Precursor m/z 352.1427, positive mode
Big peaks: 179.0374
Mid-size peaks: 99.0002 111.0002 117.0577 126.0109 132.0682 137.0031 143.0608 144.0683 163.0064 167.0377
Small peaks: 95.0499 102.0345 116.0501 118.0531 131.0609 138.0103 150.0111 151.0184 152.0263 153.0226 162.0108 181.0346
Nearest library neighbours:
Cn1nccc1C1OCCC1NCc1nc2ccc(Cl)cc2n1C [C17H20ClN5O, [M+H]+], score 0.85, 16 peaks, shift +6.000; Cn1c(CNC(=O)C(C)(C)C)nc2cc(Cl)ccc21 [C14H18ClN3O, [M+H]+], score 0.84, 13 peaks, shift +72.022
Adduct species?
[M+H]+
Formula:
C17H22ClN3O3
Structure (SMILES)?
Cn1c(CNCC(C(=O)O)C2CCOCC2)nc2ccc(Cl)cc21
Instrument:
Bruker timsTOF Pro 2
Which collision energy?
60 eV
Collision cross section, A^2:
185.4
